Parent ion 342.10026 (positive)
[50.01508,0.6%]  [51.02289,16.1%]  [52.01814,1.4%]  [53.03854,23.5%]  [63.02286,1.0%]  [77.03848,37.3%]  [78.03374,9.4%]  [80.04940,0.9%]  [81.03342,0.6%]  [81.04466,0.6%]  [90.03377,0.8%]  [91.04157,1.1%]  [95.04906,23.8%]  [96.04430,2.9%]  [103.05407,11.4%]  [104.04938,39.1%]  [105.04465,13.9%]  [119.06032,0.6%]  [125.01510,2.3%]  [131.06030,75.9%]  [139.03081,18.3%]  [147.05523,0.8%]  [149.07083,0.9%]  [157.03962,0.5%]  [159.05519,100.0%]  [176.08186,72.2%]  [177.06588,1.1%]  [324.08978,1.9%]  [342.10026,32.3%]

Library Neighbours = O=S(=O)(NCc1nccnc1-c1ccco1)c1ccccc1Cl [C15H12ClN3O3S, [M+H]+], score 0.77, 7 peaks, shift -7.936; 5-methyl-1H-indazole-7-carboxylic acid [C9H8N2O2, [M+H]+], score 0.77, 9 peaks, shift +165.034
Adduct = [M+H]+
Candidate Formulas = C18H16ClN3O2 (-0.4 ppm), C9H17F5N3O3P (+0.6 ppm), C15H19NO6S (-1.0 ppm), C10H18Cl2FN7O (-1.2 ppm), C12H20FNO7S (-4.3 ppm); 35 CHNOPSFCl formulas within 5 ppm
Formula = C18H16ClN3O2
Smiles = n1ccnc(CNC(=O)CCc2cccc(Cl)c2)c1-c1ccco1
Instrument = Orbitrap ID-X, MSn scans merged into one pseudo-MS2
Collision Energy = merged NCE 20/30/40/60
